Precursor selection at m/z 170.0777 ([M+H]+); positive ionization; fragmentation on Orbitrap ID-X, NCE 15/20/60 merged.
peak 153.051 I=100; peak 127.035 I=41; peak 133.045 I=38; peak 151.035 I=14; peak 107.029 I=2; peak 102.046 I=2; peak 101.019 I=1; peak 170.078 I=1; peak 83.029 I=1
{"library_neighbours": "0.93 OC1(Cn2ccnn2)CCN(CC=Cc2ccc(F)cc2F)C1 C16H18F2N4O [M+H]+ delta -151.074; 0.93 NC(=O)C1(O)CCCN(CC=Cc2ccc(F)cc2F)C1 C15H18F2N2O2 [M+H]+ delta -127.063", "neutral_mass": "169.0703", "formula": "C9H9F2N", "fragments": "153.051 C9H7F2+, 133.045 C9H6F+, 127.035 C7H5F2+", "rdbe": "5", "smiles": "NC1CC1c1ccc(F)c(F)c1"}
